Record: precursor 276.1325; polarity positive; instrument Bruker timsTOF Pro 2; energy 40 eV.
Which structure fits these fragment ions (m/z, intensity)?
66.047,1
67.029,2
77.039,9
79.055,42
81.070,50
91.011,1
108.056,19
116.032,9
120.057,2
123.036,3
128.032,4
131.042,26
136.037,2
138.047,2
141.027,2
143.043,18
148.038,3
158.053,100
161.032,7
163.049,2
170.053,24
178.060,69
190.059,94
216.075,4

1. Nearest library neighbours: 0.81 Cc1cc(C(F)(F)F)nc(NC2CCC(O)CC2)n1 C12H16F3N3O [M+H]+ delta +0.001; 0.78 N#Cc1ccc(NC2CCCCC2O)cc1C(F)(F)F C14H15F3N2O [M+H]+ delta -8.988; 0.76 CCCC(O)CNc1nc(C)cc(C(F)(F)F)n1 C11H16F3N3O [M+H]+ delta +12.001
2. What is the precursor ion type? [M+H]+
3. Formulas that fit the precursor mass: C9H17F4N3O2 (-1.7 ppm), C12H16F3N3O (+2.5 ppm), C11H21ClF3NO (-4.2 ppm); 16 CHNOPSFCl formulas within 10 ppm
4. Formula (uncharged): C12H16F3N3O
5. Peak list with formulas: 190.059 C7H7F3N3+, 178.060 C6H7F3N3+, 81.070 C6H9+, 79.055 C6H7+, 77.039 C6H5+
6. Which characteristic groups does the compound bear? alcohol; pyrimidine; trifluoromethyl
7. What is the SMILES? Cc1cc(C(F)(F)F)nc(NCC2(CO)CCC2)n1
